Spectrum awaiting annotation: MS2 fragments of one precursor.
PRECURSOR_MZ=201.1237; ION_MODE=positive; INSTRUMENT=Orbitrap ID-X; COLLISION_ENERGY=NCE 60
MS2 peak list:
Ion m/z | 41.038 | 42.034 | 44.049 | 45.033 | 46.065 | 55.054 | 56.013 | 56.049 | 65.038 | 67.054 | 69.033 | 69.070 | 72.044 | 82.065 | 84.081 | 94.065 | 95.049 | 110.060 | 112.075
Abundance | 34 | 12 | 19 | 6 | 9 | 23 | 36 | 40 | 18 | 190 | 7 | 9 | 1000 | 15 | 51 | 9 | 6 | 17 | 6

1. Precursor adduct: [M+H]+
2. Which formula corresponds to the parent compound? C9H16N2O3
3. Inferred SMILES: CN(C)C(=O)N1CCC(C(=O)O)CC1
